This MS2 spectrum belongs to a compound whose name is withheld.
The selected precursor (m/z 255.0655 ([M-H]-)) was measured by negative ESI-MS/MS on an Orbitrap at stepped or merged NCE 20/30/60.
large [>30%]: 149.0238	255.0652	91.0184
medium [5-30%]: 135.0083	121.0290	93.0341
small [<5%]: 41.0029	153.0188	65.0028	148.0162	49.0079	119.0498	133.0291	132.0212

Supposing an [M-H]- ion, M works out to 255.0655 + 1.0073 = 256.0728 Da.
15 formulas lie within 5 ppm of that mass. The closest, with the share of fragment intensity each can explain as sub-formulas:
C9H13N4O3P +1.0 ppm, 98%
C8H9FN6O3 +3.0 ppm, 98%
C15H12O4 -3.1 ppm, 100%
Tie-break: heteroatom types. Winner C15H12O4 (-3.1 ppm, RDBE 10); runner-up C9H13N4O3P needs more element kinds.
Major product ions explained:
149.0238 C8H5O3-, loss of C7H6O
135.0083 C7H3O3-, loss of C8H8O
121.0290 C7H5O2-, loss of C8H6O2
93.0341 C6H5O-, loss of C9H6O3
91.0184 C6H3O-, loss of C9H8O3
Origin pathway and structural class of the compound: Shikimates and Phenylpropanoids / Isoflavonoids
Matched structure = dihydrodaidzein, C15H12O4, O=C1c2ccc(O)cc2OCC1c1ccc(O)cc1
Heads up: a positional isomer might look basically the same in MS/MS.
